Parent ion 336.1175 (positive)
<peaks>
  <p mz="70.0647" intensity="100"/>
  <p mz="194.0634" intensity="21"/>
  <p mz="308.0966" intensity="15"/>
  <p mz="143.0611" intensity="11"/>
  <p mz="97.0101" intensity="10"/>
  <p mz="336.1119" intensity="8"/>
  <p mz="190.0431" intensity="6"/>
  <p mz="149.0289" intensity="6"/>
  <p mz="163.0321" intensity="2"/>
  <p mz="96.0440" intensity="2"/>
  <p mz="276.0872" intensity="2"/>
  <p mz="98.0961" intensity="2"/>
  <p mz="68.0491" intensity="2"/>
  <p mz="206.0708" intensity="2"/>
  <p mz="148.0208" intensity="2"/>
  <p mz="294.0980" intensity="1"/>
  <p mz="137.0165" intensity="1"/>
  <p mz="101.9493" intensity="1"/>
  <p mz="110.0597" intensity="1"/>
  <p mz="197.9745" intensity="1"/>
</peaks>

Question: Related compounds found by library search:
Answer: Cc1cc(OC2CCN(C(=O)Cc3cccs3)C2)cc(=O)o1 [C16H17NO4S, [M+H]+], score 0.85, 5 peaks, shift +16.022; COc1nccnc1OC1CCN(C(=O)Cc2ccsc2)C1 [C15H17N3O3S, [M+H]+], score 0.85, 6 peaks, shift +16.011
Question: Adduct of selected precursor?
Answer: [M+H]+
Question: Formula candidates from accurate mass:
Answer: C16H18FN3O2S (-0.5 ppm), C14H20F2NO4P (+1.3 ppm), C9H22ClN3O8 (+2.0 ppm), C19H17N3OS (+3.0 ppm), C11H21F4N3S2 (-3.2 ppm); 33 CHNOPSFCl formulas within 5 ppm
Question: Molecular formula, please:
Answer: C16H18FN3O2S
Question: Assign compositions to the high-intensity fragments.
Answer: 194.0634 C10H12NOS+, 149.0289 C8H7NS+, 143.0611 C6H8FN2O+, 97.0101 C5H5S+, 70.0647 C4H8N+
Question: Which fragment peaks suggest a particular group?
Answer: 70.0647 = pyrrolinium (proline/pyrrolidine immonium)
Question: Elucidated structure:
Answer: CCc1ncnc(OC2CCN(C(=O)Cc3ccsc3)C2)c1F
Question: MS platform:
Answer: Orbitrap ID-X
Question: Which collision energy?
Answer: merged NCE 20/30/60
